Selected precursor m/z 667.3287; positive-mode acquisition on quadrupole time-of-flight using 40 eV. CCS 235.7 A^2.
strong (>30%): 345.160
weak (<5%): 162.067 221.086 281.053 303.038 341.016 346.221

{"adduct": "[2M+Na]+", "formula": "C17H23FN2O3", "precursor_ion": "C34H46F2N4NaO6+"}
